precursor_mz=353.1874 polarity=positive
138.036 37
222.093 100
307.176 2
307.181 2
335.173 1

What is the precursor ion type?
[M+H]+
Give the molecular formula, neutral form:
C18H25FN2O4
Precursor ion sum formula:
C18H26FN2O4+
Identify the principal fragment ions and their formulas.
222.093 C12H13FNO2+, 138.036 C7H5FNO+
Functional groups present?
carboxylic acid, amide, benzene ring, aryl fluoride
2D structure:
CC(C)CC(=O)Nc1ccc(C(=O)NC(CC(C)C)C(=O)O)cc1F
Instrument:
Bruker timsTOF Pro 2
Energy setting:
20 eV
CCS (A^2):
216.8
